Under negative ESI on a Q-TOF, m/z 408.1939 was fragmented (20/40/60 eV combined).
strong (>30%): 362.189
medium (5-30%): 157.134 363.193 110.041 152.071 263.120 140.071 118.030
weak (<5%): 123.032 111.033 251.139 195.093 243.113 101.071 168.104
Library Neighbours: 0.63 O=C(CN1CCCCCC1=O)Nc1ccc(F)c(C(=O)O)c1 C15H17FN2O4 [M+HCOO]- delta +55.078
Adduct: [M+HCOO]-
Neutral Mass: 363.1958
Formula: C19H26FN3O3
Fragments: 362.189 C19H25FN3O3-, 263.120 C14H16FN2O2-, 157.134 C8H17N2O-, 152.071 C8H10NO2-, 110.041 C6H5FN-
Smiles: CCN(CC(=O)NC(C)(C)C)C(=O)C1CC(=O)N(c2ccccc2F)C1
Name: N-tert-butyl-2-{N-ethyl-1-[1-(2-fluorophenyl)-5-oxopyrrolidin-3-yl]formamido}acetamide
